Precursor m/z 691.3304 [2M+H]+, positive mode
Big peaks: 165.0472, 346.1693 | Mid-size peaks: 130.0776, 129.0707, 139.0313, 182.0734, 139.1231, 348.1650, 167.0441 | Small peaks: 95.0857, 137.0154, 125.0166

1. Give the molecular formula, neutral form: C19H24ClN3O
2. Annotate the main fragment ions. 182.0734 C10H13ClN+; 165.0472 C10H10Cl+; 139.0313 C8H8Cl+; 130.0776 C10H10+; 129.0707 C10H9+
3. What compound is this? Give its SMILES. N#CC1CCC(CNC(=O)NC2CC(c3ccc(Cl)cc3)C2)CC1
4. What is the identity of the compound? 1-[(4-cyanocyclohexyl)methyl]-3-[(1r,3r)-3-(4-chlorophenyl)cyclobutyl]urea
5. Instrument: Bruker timsTOF Pro 2
6. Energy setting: 60 eV
7. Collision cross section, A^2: 279.6
